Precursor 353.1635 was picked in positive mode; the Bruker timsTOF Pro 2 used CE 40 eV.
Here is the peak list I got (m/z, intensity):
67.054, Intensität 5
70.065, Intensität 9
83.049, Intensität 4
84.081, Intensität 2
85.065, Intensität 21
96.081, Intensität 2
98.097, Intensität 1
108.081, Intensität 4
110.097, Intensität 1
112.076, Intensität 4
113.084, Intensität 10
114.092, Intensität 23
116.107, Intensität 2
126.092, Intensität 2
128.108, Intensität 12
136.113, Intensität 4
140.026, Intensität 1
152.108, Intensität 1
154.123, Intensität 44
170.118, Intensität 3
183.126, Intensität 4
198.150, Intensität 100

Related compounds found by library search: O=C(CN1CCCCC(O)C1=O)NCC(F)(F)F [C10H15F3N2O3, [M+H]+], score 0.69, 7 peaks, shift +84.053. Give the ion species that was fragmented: [M+H]+. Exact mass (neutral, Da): 352.1554. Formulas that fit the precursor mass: C18H25ClN2O3 (+2.4 ppm), C12H25F4N2O3P (+6.6 ppm), C14H26F5O2P (-8.0 ppm), C11H21F5N4O3 (+8.1 ppm); 60 CHNOPSFCl formulas within 10 ppm. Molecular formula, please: C18H25ClN2O3. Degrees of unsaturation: 7. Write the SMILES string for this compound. O=C(CN(CC1CCCO1)CC1CCCO1)Nc1ccccc1Cl.
